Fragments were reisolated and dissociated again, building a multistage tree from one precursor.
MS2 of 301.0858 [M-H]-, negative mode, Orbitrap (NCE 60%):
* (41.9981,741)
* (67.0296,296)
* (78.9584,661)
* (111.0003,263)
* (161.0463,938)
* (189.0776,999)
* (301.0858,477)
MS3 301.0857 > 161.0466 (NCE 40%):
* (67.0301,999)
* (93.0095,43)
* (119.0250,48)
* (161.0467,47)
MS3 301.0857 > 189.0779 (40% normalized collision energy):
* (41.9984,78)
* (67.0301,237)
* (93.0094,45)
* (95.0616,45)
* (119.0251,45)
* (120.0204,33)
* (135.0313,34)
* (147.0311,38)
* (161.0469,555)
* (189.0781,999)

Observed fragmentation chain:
C15H14ClN4O- -(C8H9Cl)-> C7H5N4O-
C15H14ClN4O- -(C6H5Cl)-> C9H9N4O-
Formula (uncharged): C15H15ClN4O. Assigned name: 3-CHLORO-N-[2-(PYRROLIDIN-1-YL)PYRIMIDIN-5-YL]BENZAMIDE. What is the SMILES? O=C(Nc1cnc(N2CCCC2)nc1)c1cccc(Cl)c1.
